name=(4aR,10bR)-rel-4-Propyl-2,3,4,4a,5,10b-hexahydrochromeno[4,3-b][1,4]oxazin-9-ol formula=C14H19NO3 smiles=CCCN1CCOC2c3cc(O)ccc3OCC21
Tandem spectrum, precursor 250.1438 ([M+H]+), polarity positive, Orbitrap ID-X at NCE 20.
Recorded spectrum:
strong (>30%): 86.0961 250.1442
weak (<5%): 44.0494 147.0439
